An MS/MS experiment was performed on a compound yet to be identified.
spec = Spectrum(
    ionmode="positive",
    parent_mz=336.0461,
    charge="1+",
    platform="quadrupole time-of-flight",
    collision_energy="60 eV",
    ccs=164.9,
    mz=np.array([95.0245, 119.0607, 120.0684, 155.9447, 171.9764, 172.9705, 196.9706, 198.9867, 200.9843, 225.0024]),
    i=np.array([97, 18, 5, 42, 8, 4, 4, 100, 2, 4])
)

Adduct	[M+H]+
Formula	C13H14BrN5O
Groups	amide; aniline nitrogen; pyridine; piperazine; pyrazole; aryl bromide
Smiles	N1(C(=O)c2cn[nH]c2)CCN(c2ccc(Br)cn2)CC1
